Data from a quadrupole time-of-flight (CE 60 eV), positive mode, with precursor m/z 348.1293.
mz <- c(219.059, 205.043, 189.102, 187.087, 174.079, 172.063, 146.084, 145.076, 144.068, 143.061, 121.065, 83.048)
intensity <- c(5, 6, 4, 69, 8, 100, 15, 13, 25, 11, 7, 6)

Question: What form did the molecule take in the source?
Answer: [M+H]+
Question: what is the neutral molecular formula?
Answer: C16H18FN5OS
Question: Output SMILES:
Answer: COc1ccc(-n2ccnc2SCc2ncnn2CCF)c(C)c1
Question: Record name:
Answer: 1-(2-fluoroethyl)-5-({[1-(4-methoxy-2-methylphenyl)-1H-imidazol-2-yl]sulfanyl}methyl)-1H-1,2,4-triazole
